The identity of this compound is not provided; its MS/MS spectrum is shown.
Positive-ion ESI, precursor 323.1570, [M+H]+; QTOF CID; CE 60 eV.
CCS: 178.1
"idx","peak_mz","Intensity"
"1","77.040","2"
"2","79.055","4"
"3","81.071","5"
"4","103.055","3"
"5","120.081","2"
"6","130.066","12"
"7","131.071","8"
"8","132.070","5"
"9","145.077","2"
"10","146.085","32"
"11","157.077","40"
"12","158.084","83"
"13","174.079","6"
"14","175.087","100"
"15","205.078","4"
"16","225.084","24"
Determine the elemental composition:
C17H20F2N2O2
Best-matching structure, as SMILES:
Cc1cc(NC2CCC(O)CC2)c2cc(OC(F)F)ccc2n1
